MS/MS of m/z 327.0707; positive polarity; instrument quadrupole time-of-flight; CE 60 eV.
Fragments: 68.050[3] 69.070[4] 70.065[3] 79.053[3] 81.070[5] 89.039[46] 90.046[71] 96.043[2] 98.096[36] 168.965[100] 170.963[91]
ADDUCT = [M+H]+
NEUTRAL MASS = 326.0630
PRECURSOR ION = C14H20BrN2O2+
FRAGMENTS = 168.965 C7H6Br+; 98.096 C6H12N+; 90.046 C7H6+; 89.039 C7H5+; 81.070 C6H9+
FORMULA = C14H19BrN2O2
RDBE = 6
GROUPS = alcohol, urea, benzene ring, piperidine, aryl bromide
SMILES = N1(C(=O)NCc2ccc(Br)cc2)CCC(C)C(O)C1
